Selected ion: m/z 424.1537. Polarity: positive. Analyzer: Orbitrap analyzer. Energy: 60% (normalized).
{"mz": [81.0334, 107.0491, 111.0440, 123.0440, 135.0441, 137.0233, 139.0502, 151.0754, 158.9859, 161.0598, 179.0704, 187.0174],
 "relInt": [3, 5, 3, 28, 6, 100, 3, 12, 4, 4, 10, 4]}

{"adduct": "[M+H]+", "neutral_mass": "423.1464", "formula": "C19H25N3O6S", "fragments": "187.0174 C6H7N2O3S+; 179.0704 C10H11O3+; 161.0598 C10H9O2+; 158.9859 C4H3N2O3S+; 151.0754 C9H11O2+", "smiles": "CCCOc1ccc(C(=O)NS(=O)(=O)c2cnn3c2OCCC3)c(OCCC)c1"}
